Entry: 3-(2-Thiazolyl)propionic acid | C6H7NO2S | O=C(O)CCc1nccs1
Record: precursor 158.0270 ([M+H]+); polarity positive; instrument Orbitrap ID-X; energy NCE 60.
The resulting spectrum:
54.034 161
58.995 999
63.997 430
65.001 99
79.021 206
80.024 116
98.006 508
112.021 538
